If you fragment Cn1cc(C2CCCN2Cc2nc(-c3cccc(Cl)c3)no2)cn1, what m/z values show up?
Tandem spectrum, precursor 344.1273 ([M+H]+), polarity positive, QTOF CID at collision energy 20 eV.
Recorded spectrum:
[95.0604, 13] | [135.0920, 20] | [164.1187, 100] | [234.0801, 2] | [262.0746, 13] |
[344.1276, 3]
Collision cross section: 184.2
